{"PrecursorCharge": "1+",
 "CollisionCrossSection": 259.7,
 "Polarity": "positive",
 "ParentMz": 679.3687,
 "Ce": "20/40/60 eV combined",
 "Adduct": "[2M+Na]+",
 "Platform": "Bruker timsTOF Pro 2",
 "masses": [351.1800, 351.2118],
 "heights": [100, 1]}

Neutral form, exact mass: 328.1899. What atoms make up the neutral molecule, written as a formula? C18H24N4O2. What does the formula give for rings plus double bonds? 9.
